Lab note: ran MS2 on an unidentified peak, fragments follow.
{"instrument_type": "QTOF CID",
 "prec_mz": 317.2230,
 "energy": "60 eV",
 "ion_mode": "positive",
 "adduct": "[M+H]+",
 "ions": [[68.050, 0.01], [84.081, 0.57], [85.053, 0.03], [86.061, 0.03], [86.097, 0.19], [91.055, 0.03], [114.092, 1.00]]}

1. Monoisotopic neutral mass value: 316.2151
2. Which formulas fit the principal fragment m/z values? 114.092 C6H12NO+, 86.097 C5H12N+, 85.053 C4H7NO+, 84.081 C5H10N+
3. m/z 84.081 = C5H10N+
4. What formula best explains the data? C19H28N2O2
5. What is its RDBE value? 7
6. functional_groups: amide, tertiary amine, benzene ring, morpholine
7. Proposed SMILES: CCN1CCOCC1C(=O)NCC1(Cc2ccccc2)CCC1
